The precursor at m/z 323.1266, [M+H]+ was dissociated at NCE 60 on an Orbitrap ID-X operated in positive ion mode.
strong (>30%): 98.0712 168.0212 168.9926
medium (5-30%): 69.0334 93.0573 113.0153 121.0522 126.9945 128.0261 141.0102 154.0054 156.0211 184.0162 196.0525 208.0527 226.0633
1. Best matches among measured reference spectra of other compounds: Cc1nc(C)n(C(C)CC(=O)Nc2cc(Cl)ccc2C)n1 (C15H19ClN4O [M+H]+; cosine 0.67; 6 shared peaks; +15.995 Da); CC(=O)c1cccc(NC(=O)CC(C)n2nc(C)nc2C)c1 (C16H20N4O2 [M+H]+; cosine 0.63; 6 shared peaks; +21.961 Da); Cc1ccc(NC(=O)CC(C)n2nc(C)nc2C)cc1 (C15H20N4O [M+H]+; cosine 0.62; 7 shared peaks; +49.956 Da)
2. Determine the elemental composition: C15H19ClN4O2
3. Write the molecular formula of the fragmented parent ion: C15H20ClN4O2+
4. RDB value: 8
5. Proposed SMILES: COc1ccc(Cl)cc1NC(=O)C(C)Cn1nc(C)nc1C
